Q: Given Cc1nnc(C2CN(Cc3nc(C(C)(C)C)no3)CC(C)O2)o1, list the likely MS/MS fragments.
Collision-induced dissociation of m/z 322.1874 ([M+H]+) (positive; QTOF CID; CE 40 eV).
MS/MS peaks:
MAJOR (>30%) at m/z 112.0764	196.1084	111.0560.
MINOR (<5%) at m/z 84.0821	99.0563	140.0711	127.0509.
